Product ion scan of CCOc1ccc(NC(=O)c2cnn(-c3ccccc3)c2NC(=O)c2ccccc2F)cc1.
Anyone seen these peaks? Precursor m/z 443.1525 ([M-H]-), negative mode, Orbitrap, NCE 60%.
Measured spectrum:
- WEAK, 0-5%: 75.0237; 280.0895; 286.0622
- MEDIUM, 5-30%: 95.0301; 134.0248; 141.0457; 229.0546; 318.0764
- STRONG, 30-100%: 107.0375
